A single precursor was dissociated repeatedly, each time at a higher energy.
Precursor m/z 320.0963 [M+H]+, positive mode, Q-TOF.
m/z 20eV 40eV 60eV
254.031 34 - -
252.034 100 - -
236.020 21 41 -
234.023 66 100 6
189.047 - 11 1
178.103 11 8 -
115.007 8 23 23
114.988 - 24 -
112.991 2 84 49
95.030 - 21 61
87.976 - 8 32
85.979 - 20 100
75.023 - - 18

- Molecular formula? C16H15ClFN3O
- Identify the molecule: 5-chloro-N-cyclopentyl-N-(4-fluorophenyl)pyrimidine-4-carboxamide
- Putative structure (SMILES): O=C(c1ncncc1Cl)N(c1ccc(F)cc1)C1CCCC1
